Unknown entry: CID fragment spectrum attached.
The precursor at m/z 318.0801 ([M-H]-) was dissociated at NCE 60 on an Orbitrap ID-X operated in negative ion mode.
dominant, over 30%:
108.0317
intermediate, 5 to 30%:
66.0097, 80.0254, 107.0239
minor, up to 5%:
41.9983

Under [M-H]-, neutral M equals 318.0801 + 1.0073 = 319.0874 Da.
Of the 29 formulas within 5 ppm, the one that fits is C14H11F2N5O2 (-2.2 ppm, RDBE 11).
Fragments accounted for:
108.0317 C3H2N5-, loss of C11H8F2O2
107.0239 C3HN5-, loss of C11H9F2O2
66.0097 C2N3-, loss of C12H10F2N2O2
Annotation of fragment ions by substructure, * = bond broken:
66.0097 *c1ncn[nH]1
Answer: C14H11F2N5O2, c1(-c2noc(C3Cc4ccccc4OC3C(F)F)n2)ncn[nH]1
